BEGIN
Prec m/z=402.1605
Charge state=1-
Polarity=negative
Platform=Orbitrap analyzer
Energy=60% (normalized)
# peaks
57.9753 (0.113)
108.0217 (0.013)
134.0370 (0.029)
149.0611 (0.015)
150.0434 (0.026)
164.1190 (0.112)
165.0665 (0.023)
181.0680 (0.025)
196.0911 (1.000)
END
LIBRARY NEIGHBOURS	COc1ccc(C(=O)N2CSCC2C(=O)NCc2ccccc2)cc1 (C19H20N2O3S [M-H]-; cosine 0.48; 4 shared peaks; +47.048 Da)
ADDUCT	[M-H]-
FORMULA	C19H25N5O3S
SMILES	COc1ccc(C(=O)NNC(=O)CSc2nnc(C3CCCCC3)n2C)cc1
